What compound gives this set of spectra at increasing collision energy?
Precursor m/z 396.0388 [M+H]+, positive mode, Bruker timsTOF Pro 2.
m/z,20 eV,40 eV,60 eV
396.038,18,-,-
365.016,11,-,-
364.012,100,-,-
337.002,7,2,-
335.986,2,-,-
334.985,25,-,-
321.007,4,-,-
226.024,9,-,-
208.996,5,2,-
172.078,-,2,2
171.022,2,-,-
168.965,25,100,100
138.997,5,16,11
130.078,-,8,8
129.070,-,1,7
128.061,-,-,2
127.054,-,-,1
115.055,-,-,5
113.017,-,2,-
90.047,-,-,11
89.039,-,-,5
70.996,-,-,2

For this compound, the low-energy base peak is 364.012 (C15H15BrN3OS+) and the high-energy base peak is 168.965 (C7H6Br+).
Question: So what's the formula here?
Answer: C16H18BrN3O2S
Question: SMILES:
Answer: COCc1csc(NC(=O)N2CC(Cc3ccccc3Br)C2)n1
